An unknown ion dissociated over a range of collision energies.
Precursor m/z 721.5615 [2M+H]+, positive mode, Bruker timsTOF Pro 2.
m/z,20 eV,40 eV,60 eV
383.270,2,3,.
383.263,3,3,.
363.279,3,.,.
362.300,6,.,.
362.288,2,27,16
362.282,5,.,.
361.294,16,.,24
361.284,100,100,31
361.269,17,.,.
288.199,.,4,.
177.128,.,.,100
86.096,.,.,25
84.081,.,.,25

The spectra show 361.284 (C22H37N2O2+) as the strongest signal at low energy, with 177.128 (C12H17O+) taking its place at high energy.
1. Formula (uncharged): C22H36N2O2
2. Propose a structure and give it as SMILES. CCN(CC)C1CCN(C(=O)C(C)Oc2cccc(C(C)(C)C)c2)CC1
3. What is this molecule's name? 2-(3-tert-butylphenoxy)-1-[4-(diethylamino)piperidin-1-yl]propan-1-one
